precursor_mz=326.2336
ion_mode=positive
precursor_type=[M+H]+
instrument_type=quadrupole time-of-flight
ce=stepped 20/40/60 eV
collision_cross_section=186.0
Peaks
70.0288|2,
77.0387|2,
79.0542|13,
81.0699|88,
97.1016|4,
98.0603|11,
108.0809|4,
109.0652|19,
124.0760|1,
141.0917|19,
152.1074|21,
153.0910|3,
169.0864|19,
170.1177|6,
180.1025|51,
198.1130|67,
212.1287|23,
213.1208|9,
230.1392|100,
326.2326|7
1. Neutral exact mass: 325.2253
2. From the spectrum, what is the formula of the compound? C18H31NO4
3. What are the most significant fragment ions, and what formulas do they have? 230.1392 C11H20NO4+; 212.1287 C11H18NO3+; 198.1130 C10H16NO3+; 180.1025 C10H14NO2+; 169.0864 C9H13O3+; 152.1074 C9H14NO+; 141.0917 C8H13O2+; 81.0699 C6H9+
4. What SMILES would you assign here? C1(OCCNC(=O)C2CCC(C(=O)OC)CC2)CCCCCC1
